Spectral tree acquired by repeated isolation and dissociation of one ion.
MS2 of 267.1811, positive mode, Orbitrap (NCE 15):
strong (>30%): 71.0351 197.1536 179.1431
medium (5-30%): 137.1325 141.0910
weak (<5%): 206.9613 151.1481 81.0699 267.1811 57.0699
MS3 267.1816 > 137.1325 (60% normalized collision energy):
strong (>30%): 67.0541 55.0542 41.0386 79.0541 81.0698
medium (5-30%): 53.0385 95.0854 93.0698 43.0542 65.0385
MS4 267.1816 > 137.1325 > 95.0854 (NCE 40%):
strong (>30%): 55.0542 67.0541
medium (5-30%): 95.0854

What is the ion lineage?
C13H23N4O2+ -(C3H6N4O2)-> C10H17+ -(C3H6)-> C7H11+
- What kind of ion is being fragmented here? [M+H]+
- Molecular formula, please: C13H22N4O2
- Structure, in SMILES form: CC(C)(C)C1CCC(CC(=O)O)(n2cnnn2)CC1
